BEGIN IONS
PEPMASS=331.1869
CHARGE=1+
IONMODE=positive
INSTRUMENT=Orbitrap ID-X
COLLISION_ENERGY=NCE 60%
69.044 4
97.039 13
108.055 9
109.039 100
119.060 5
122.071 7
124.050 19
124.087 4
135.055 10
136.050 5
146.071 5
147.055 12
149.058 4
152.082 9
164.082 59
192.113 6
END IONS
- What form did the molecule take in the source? [M+H]+
- Possible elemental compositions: C13H26ClF3N4 (-0.6 ppm), C16H30N2OS2 (-1.0 ppm), C12H27FN2O7 (-1.8 ppm), C16H22N6O2 (-2.4 ppm), C18H25F3O2 (-3.2 ppm); 19 CHNOPSFCl formulas within 5 ppm
- What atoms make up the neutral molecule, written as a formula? C16H22N6O2
- Annotated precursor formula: C16H23N6O2+
- Determine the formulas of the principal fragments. 164.082 C8H10N3O+; 147.055 C8H7N2O+; 124.050 C5H6N3O+; 109.039 C5H5N2O+; 97.039 C4H5N2O+
- 2D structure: CCOc1nccnc1N1CCC(N(C)C(=O)c2ccnn2C)C1
- Name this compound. N~5~-[1-(3-ETHOXY-2-PYRAZINYL)TETRAHYDRO-1H-PYRROL-3-YL]-N~5~,1-DIMETHYL-1H-PYRAZOLE-5-CARBOXAMIDE
